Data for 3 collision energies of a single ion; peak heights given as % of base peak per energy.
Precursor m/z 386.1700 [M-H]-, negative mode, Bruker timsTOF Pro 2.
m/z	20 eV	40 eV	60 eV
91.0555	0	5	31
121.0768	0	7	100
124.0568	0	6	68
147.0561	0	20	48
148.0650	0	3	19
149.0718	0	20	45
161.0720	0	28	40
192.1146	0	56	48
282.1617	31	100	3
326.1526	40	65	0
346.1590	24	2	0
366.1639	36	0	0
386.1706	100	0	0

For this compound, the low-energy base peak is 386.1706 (C18H23F3N3O3-) and the high-energy base peak is 121.0768 (C7H9N2-).
1. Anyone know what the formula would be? C18H24F3N3O3
2. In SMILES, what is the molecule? Cc1nn(CC(F)(F)F)c(C)c1C(C)C(=O)NC1CC2CC(C(=O)O)CC21
